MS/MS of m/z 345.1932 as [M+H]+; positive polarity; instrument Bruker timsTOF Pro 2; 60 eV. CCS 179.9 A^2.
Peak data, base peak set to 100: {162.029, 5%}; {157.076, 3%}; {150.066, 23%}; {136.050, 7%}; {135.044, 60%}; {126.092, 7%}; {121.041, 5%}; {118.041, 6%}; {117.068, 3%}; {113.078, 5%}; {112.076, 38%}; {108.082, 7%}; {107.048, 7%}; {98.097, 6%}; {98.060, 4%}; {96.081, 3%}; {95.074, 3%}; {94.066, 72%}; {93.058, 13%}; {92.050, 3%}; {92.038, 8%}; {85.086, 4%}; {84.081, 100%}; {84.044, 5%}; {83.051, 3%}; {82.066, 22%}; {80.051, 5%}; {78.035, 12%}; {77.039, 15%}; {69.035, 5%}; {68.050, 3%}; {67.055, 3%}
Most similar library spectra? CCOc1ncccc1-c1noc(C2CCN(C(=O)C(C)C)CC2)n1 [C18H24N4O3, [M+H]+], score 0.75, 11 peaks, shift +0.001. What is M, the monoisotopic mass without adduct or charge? 344.1848. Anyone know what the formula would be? C18H24N4O3. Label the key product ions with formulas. 112.076 C6H10NO+, 94.066 C6H8N+, 84.081 C5H10N+. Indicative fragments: 84.081 = tetrahydropyridinium (piperidine type). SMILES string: c1(-c2noc(C3CCN(C(=O)C(C)(C)C)CC3)n2)cccnc1OC.
